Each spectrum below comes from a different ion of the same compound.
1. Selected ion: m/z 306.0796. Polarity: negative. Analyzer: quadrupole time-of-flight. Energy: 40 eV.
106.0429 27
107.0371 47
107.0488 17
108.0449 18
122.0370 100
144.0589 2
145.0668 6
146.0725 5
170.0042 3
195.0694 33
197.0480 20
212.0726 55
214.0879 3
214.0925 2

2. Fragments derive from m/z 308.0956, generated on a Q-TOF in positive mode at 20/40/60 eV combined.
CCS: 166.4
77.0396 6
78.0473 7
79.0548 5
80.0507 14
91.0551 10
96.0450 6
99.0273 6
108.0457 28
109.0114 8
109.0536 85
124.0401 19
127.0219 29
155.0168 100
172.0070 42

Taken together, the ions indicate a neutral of 307.0869 from 306.0796 as [M-H]-; 307.0883 from 308.0956 as [M+H]+.
1. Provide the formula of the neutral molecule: C15H17NO4S
2. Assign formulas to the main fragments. from the [M-H]- precursor, 108.0449 C6H6NO-, 107.0488 C7H7O-, 106.0429 C7H6O-
3. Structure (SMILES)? CCOc1ccc(C)cc1S(=O)(=O)Nc1cccc(O)c1
